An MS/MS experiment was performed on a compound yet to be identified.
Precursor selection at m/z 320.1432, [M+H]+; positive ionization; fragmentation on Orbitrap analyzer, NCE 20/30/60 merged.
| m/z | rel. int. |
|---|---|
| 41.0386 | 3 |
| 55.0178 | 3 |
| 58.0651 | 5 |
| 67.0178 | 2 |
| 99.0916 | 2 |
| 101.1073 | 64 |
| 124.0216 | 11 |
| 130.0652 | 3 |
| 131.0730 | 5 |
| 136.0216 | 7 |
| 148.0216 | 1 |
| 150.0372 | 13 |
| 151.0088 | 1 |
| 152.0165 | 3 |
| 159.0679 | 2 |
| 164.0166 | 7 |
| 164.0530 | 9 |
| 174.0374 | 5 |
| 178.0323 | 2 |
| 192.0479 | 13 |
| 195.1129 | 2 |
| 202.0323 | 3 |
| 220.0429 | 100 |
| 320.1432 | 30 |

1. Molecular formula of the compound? C16H21N3O2S
2. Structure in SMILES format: CN1CCN(C(=O)CC2CSc3ccccc3NC2=O)CC1
